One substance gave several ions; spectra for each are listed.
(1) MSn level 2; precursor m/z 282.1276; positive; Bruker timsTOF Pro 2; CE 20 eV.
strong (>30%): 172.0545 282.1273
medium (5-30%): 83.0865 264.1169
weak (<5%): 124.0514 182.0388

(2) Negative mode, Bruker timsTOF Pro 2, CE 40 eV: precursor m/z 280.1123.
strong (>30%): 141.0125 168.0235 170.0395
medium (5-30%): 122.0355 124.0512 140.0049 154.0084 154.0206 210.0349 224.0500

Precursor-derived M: 281.1203 from 282.1276 as [M+H]+; 281.1196 from 280.1123 as [M-H]-.
Q: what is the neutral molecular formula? C13H19N3O2S
What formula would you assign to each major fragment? from the [M+H]+ precursor, 264.1169 C13H18N3OS+, 172.0545 C6H10N3OS+, 83.0865 C6H11+
Annotated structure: C=C(C)CC(C)C(=O)NCc1cc(=O)nc(SC)[nH]1
Known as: 2,4-dimethyl-N-{[2-(methylsulfanyl)-6-oxo-3,6-dihydropyrimidin-4-yl]methyl}pent-4-enamide
